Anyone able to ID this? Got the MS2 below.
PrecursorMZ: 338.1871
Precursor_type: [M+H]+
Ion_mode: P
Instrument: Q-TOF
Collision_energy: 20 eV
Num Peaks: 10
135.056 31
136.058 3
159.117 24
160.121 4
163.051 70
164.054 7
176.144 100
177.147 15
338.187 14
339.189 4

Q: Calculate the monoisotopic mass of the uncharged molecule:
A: 337.1790
Q: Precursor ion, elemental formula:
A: C20H24N3O2+
Q: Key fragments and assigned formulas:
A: 176.144 C12H18N+; 163.051 C8H7N2O2+; 135.056 C7H7N2O+
Q: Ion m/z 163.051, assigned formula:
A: C8H7N2O2+
Q: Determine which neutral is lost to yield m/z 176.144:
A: C8H6N2O2
Q: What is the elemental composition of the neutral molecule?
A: C20H23N3O2
Q: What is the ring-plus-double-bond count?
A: 11
Q: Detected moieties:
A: amide; benzene ring; pyridine; pyrrolidine
Q: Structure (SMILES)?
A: Cc1ccc(C2CCCN2C(=O)CNC(=O)c2ccccn2)cc1C
Q: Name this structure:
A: N-{2-[2-(3,4-dimethylphenyl)pyrrolidin-1-yl]-2-oxoethyl}pyridine-2-carboxamide
